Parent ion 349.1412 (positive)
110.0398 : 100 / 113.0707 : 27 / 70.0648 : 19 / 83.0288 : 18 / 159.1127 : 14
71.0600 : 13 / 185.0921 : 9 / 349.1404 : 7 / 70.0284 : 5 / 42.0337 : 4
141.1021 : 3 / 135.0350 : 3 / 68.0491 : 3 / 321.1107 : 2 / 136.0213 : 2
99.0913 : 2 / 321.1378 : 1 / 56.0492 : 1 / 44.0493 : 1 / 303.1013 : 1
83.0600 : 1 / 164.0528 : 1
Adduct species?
[M+H]+
What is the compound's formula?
C15H17FN6O3
Give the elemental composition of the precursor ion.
C15H18FN6O3+
Total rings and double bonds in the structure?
10
Moieties:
amide; carbamate; benzene ring; piperazine; aryl fluoride
In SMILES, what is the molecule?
n1c(C(=O)N2CCN(C(=O)OCC)CC2)nnn1-c1ccc(F)cc1
MS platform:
Orbitrap ID-X
Energy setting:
stepped or merged NCE 20/30/60
